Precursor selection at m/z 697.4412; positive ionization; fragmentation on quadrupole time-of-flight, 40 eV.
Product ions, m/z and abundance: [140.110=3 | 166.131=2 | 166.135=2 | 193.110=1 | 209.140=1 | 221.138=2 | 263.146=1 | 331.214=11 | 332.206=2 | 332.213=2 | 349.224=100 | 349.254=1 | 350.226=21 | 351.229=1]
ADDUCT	[2M+H]+
FORMULA	C18H28N4O3
PRECURSOR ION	C36H57N8O6+
FRAGMENTS	349.224 C18H29N4O3+, 331.214 C18H27N4O2+
GROUPS	alcohol, urea, pyrazole
SMILES	Cn1cc(NC(=O)NCC2CC3CC2C(O)C3O)c(C2CCCC2)n1
